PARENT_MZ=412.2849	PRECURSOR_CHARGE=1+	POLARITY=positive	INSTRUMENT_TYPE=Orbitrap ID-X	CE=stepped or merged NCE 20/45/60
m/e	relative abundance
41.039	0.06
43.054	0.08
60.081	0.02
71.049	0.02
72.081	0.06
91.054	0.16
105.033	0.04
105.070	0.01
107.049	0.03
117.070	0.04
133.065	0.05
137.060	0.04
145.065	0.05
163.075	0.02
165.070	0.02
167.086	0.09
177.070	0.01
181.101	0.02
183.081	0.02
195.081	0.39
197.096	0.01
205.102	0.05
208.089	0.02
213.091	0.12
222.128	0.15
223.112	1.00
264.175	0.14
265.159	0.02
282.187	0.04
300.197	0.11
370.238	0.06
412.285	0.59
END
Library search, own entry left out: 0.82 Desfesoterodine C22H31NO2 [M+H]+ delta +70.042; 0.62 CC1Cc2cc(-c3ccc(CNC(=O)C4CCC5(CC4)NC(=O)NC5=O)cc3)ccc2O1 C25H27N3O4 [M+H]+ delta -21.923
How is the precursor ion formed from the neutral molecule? [M+H]+
Candidate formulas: C26H37NO3 (+0.7 ppm), C23H38FNO4 (-2.1 ppm), C18H41N3O5S (+2.3 ppm); 17 CHNOPSFCl formulas within 5 ppm
Anyone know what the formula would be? C26H37NO3
Compound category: Benzene and substituted derivatives / Diphenylmethanes
What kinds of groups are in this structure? ester, alcohol, tertiary amine, benzene ring
SMILES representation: CC(C)C(=O)Oc1ccc(CO)cc1C(CCN(C(C)C)C(C)C)c1ccccc1
Molecule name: Fesoterodine
